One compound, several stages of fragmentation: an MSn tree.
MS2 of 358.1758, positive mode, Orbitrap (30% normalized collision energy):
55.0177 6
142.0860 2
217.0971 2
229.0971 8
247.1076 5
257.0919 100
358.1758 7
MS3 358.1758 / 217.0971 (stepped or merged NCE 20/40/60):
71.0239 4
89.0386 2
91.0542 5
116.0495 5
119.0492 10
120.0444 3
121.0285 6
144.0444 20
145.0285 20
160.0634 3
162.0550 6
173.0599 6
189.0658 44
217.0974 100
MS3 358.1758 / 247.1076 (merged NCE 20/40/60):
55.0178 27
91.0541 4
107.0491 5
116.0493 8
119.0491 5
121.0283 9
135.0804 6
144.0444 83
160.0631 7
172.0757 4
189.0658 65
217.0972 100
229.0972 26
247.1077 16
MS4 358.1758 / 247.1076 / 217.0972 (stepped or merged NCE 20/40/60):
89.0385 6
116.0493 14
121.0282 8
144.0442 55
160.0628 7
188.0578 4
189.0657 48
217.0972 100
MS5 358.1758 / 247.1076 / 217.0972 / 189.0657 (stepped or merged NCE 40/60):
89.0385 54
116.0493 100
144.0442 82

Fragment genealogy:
C19H24N3O4+, minus C7H11NO2 gives C12H13N2O2+
Question: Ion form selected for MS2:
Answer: [M+H]+
Question: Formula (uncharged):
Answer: C19H23N3O4
Question: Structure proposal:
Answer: CCOc1ccc(-c2cc(=O)n(CC(=O)NCC3CCCO3)cn2)cc1
